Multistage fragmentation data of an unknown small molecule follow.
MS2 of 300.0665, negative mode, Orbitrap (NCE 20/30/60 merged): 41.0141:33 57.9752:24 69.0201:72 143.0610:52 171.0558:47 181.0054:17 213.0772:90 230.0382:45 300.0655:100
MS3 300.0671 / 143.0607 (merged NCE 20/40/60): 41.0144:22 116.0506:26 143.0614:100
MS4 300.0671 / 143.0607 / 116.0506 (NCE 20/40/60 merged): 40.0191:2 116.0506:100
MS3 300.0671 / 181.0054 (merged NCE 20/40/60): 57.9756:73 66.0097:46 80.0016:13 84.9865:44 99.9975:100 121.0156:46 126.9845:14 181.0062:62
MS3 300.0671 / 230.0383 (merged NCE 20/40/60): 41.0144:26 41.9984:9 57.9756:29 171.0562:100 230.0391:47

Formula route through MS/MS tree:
C12H10N7OS-, minus CH2N4 gives C11H8N3OS-
{"adduct": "[M-H]-", "formula": "C12H11N7OS", "smiles": "O=C(Nc1nncs1)C(Cc1ccccc1)n1cnnn1"}
